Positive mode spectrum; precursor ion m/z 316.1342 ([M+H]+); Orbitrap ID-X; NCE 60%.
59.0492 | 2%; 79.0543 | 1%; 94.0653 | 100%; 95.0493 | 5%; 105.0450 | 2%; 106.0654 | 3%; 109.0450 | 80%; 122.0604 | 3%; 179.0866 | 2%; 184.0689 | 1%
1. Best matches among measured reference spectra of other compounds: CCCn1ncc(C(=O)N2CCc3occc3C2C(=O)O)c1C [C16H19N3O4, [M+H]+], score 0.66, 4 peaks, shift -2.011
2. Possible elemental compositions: C18H18FNO3 (-0.5 ppm), C13H19ClFN5O (+2.2 ppm), C9H21N3O9 (-2.7 ppm), C11H15F2N7O2 (+4.4 ppm), C13H22ClN5S (-4.8 ppm); 23 CHNOPSFCl formulas within 5 ppm
3. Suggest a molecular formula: C18H18FNO3
4. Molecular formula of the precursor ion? C18H19FNO3+
5. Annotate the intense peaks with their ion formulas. 122.0604 C7H8NO+, 109.0450 C7H6F+, 95.0493 C6H7O+, 94.0653 C6H8N+
6. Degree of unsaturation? 10
7. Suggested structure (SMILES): c1ccc(NC(=O)Cc2ccc(F)cc2)cc1C1OCCCO1
